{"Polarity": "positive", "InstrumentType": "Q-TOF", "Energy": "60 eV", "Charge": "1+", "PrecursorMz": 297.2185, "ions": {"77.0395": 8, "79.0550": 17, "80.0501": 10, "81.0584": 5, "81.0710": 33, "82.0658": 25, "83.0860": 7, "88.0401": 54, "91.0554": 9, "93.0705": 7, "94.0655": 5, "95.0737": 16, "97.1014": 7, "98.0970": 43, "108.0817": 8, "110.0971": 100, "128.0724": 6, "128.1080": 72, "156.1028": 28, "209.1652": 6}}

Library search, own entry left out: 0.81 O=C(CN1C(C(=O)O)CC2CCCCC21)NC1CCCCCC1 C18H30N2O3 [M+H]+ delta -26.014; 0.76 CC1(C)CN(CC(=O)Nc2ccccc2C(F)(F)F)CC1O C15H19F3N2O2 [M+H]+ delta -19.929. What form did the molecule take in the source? [M+H]+. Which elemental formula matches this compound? C16H28N2O3. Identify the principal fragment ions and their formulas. 128.1080 C7H14NO+, 110.0971 C7H12N+, 88.0401 C3H6NO2+. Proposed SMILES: CC1CCCC(C(=O)O)N1CC(=O)NCC1CCCCC1.
